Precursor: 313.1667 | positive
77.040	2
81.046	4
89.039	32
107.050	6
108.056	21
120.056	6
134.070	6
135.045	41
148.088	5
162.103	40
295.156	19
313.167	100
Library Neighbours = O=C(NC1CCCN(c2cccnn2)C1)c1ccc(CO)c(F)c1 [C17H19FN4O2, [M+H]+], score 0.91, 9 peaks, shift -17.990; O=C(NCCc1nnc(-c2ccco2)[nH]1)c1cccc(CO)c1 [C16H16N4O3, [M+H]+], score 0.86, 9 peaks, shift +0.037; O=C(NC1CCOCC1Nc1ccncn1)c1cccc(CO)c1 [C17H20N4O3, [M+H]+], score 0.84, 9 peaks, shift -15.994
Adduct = [M+H]+
Neutral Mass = 312.1586
Formula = C17H20N4O2
Name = 3-(hydroxymethyl)-N-{[1-(pyridazin-3-yl)pyrrolidin-2-yl]methyl}benzamide
Smiles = N1(c2cccnn2)CCCC1CNC(=O)c1cccc(CO)c1
Instrument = Bruker timsTOF Pro 2
Collision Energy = 20/40/60 eV combined
Ccs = 178.3
